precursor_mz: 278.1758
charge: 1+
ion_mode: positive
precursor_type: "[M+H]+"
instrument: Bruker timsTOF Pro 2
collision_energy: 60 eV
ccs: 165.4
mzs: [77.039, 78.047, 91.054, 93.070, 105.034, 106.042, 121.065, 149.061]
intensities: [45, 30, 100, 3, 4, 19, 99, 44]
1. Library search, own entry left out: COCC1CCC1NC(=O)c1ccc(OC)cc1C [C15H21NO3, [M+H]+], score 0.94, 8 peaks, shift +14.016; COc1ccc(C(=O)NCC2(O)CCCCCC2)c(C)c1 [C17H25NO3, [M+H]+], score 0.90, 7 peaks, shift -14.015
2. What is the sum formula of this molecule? C16H23NO3
3. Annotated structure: COc1ccc(C(=O)N2CCC(CO)CC2C)c(C)c1
